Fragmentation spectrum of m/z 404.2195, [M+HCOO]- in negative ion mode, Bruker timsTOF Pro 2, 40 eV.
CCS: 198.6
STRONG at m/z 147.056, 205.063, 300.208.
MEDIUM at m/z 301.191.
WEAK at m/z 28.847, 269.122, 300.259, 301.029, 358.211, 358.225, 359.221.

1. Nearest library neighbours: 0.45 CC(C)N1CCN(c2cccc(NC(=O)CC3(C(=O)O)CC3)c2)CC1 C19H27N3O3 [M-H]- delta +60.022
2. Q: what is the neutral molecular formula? C20H29N3O3
3. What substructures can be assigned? amide; urea; benzene ring; piperidine
4. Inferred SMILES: C1CC(C2CCCC2)CCN1C(=O)NCc1cccc(OCC(N)=O)c1
5. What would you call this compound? N-{[3-(carbamoylmethoxy)phenyl]methyl}-4-cyclopentylpiperidine-1-carboxamide
